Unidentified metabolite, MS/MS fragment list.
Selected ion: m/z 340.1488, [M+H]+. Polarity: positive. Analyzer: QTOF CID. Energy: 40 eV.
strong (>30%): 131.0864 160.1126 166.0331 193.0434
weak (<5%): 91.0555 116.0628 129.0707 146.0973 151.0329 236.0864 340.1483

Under [M+H]+, neutral M equals 340.1488 - 1.0073 = 339.1415 Da.
10 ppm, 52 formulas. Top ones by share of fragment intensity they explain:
C16H22FN3O2S -0.5 ppm, 100%
C19H21N3OS +2.9 ppm, 100%
C11H17N9O4 +3.5 ppm, 100%
C16H25N3OS2 -7.0 ppm, 100%
Fragment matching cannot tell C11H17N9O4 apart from C19H21N3OS; the correct formula is C19H21N3OS (+2.9 ppm, RDBE 11).
Fragment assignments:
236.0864 C11H14N3OS+, loss of C8H8
193.0434 C9H9N2OS+, loss of C10H13N
160.1126 C11H14N+, loss of C8H8N2OS
131.0864 C10H11+, loss of C9H11N3OS
91.0555 C7H7+, loss of C12H15N3OS; benzyl/tropylium
Fragment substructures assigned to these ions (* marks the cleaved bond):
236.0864 *C(C)N(*)Cc1nc2sc(C)c(C)c2c(=O)[nH]1
193.0434 *Cc1nc2sc(C)c(C)c2c(=O)[nH]1
160.1126 *CN1Cc2ccccc2CC1C
131.0864 *Cc1ccccc1CC(*)C
The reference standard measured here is 5,6-dimethyl-2-[(3-methyl-1,2,3,4-tetrahydroisoquinolin-2-yl)methyl]-3H,4H-thieno[2,3-d]pyrimidin-4-one, C19H21N3OS, Cc1sc2nc(CN3Cc4ccccc4CC3C)[nH]c(=O)c2c1C.
